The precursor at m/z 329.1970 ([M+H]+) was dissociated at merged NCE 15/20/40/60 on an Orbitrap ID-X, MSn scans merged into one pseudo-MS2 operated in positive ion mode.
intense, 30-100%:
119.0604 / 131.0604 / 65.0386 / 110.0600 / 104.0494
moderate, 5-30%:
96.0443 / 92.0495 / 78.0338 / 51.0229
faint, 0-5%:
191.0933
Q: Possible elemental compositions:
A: C18H24N4O2 (-0.6 ppm), C13H25ClN8 (+2.0 ppm), C11H21FN10O (+4.1 ppm); 16 CHNOPSFCl formulas within 5 ppm
Q: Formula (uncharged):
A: C18H24N4O2
Q: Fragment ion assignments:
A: 131.0604 C8H7N2+; 119.0604 C7H7N2+; 110.0600 C6H8NO+; 96.0443 C5H6NO+; 65.0386 C5H5+
Q: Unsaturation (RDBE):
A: 9
Q: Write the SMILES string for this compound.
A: C1CCCC12CC(NC(=O)NCc1cnn3ccccc13)CCO2
